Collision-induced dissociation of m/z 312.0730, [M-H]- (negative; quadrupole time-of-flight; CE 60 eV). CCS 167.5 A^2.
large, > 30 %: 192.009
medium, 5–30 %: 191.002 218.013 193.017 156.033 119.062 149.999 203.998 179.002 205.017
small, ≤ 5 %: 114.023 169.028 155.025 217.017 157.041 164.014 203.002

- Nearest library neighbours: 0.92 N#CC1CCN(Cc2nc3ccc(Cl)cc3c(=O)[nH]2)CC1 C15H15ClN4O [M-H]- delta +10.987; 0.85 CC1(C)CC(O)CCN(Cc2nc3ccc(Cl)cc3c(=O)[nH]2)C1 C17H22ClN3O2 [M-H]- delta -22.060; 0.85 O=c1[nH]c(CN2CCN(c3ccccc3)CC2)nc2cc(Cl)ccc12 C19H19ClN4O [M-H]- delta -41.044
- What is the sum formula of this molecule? C14H14ClF2N3O
- Give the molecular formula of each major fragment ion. 218.013 C10H5ClN3O-, 193.017 C9H6ClN2O-, 192.009 C9H5ClN2O-, 191.002 C9H4ClN2O-, 119.062 C7H7N2-
- Substructures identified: tertiary amine; benzene ring; pyrrolidine; pyrimidine; aryl chloride
- Connectivity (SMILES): c1(=O)[nH]c(CN2CCCC2C(F)F)nc2ccc(Cl)cc12
